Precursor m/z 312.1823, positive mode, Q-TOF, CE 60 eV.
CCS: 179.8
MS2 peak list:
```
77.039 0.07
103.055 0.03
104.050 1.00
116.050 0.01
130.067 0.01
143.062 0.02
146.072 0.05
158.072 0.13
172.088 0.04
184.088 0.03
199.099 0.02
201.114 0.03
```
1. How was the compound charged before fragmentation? [M+H]+
2. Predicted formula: C17H21N5O
3. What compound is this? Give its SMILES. O=C(NCC1CCC1)N1CCn2c(nnc2-c2ccccc2)C1
4. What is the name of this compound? N-(cyclobutylmethyl)-3-phenyl-5H,6H,7H,8H-[1,2,4]triazolo[4,3-a]pyrazine-7-carboxamide
